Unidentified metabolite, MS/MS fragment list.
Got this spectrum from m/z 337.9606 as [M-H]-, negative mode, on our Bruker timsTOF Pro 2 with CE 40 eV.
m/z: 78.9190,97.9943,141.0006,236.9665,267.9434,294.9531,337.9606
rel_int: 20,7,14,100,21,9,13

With [M-H]- as the ion type, we get M = 337.9606 + 1.0073 = 338.9679.
The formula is C12H10BrN3O2S (+0.5 ppm, RDBE 9).
Proposed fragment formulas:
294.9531 C11H8BrN2OS-, loss of isocyanic acid (CHNO)
97.9943 C3H2N2S-, loss of C9H7BrNO2
78.9190 Br-, loss of C12H9N3O2S; bromide
Annotation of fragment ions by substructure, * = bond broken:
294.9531 *c1cnc(NC(=O)c2cc(C)cc(Br)c2)s1
97.9943 *Nc1ncc(*)s1
Conclusion: 2-(3-bromo-5-methylbenzamido)-1,3-thiazole-5-carboxamide, C12H10BrN3O2S, Cc1cc(Br)cc(C(=O)Nc2ncc(C(N)=O)s2)c1.
